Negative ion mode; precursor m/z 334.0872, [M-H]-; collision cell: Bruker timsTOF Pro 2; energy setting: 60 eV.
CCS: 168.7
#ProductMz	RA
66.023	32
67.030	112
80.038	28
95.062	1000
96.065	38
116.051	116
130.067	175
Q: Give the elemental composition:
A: C15H17N3O4S
Q: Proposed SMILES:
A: c12ccccc1C(CC(=O)O)CN2S(=O)(=O)c1cnn(CC)c1
Q: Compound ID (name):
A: 2-{1-[(1-ethyl-1H-pyrazol-4-yl)sulfonyl]-2,3-dihydro-1H-indol-3-yl}acetic acid
